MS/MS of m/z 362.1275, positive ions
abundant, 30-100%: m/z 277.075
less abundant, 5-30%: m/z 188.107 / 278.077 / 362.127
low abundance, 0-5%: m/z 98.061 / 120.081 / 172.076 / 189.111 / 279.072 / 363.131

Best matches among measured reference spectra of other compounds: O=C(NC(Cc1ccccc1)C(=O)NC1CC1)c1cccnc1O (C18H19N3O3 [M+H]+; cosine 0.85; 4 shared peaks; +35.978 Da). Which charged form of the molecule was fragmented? [M+H]+. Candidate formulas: C12H23F3N3O2PS (+0.4 ppm), C18H20ClN3O3 (+2.5 ppm), C13H18ClF2N7O (-7.5 ppm), C15H19F3N3O2P (+9.8 ppm), C9H21F2N7O2S2 (+10.0 ppm); 91 CHNOPSFCl formulas within 10 ppm. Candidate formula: C18H20ClN3O3. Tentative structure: Cc1noc(Cl)c1CC(=O)NCc1ccc(CN2CCCC2=O)cc1. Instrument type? Bruker timsTOF Pro 2. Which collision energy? 20 eV. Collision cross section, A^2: 171.1.
